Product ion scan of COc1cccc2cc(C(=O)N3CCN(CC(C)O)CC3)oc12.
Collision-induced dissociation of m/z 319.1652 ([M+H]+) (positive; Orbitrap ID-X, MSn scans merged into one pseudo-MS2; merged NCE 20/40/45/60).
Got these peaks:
above 30% of base peak	319.1652 [C17H23N2O4+] 175.0389 [C10H7O3+] 89.0384 [C7H5+] 218.0812 [C12H12NO3+] 244.0967 [C14H14NO3+] 119.0489 [C8H7O+]
5-30%	276.1231 [C15H18NO4+] 258.1123 [C15H16NO3+] 65.0385 [C5H5+] 117.0333 [C8H5O+] 63.0228 76.0306 91.0540 [C7H7+] 229.0734 [C13H11NO3+] 301.1549 [C17H21N2O3+]
below 5%	50.0151 [C4H2+] 160.0153 [C9H4O3+] 203.0576 [C11H9NO3+]
